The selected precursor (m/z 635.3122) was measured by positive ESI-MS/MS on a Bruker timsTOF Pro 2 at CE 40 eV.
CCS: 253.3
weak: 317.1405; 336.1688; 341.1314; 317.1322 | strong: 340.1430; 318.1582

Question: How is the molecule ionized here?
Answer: [2M+H]+
Question: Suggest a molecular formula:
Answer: C17H20FN3O2
Question: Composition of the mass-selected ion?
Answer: C34H41F2N6O4+
